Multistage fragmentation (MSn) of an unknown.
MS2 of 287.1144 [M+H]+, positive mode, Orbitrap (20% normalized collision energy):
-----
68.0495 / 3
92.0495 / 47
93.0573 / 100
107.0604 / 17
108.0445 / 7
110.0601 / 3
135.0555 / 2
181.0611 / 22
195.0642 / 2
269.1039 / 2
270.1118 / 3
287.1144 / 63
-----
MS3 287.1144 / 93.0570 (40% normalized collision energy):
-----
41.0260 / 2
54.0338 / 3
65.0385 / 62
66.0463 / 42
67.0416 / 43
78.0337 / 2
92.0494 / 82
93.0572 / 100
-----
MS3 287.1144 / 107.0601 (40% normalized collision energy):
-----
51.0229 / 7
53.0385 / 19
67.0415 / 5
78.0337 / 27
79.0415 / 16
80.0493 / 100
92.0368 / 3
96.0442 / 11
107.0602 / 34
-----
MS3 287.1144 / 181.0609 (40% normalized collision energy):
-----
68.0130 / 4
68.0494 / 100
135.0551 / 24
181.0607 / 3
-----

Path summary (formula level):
C14H15N4O3+, minus C8H8N3O3 gives C6H7N+
C14H15N4O3+, minus C8H8N2O3 gives C6H7N2+
Write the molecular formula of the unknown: C14H14N4O3. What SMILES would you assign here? O=C(NOCc1cccnc1)c1cc(=O)[nH]c(C2CC2)n1.
